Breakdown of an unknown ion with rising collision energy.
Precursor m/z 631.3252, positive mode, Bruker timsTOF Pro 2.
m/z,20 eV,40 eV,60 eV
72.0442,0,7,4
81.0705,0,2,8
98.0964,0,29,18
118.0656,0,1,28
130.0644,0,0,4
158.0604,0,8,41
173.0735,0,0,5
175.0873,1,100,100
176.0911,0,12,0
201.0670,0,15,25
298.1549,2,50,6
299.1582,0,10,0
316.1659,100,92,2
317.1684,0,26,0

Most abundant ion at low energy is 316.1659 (C17H22N3O3+); at high energy it is 175.0873 (C10H11N2O+).
{"adduct": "[2M+H]+", "fragments": "316.1659 C17H22N3O3+, 298.1549 C17H20N3O2+, 201.0670 C11H9N2O2+, 175.0873 C10H11N2O+, 158.0604 C10H8NO+, 118.0656 C8H8N+, 98.0964 C6H12N+", "formula": "C17H21N3O3", "smiles": "O=C(NCc1cc(-c2ccccc2)no1)NC1CCC(O)CC1"}
